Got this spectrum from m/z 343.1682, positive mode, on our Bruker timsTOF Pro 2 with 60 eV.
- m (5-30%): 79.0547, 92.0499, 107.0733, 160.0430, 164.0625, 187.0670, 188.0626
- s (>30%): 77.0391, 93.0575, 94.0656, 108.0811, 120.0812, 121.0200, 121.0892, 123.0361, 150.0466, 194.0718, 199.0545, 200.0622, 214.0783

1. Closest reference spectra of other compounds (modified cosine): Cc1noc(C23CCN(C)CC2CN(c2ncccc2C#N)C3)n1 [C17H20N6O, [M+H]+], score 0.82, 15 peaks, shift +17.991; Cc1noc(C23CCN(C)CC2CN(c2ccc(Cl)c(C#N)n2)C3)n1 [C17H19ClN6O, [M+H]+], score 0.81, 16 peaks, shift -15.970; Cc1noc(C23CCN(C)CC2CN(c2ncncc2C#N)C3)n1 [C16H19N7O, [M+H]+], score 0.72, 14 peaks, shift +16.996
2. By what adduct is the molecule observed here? [M+H]+
3. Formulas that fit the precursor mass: C9H21ClF2N10 (+0.6 ppm), C17H19FN6O (+1.4 ppm), C16H32ClFS2 (-2.6 ppm), C13H27FN2O5S (-4.5 ppm); 55 CHNOPSFCl formulas within 10 ppm
4. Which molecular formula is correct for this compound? C17H19FN6O
5. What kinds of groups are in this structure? tertiary amine, nitrile, pyridine, piperidine, pyrrolidine, aryl fluoride
6. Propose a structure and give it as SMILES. Cc1noc(C23CCN(C)CC2CN(c2ncc(C#N)cc2F)C3)n1
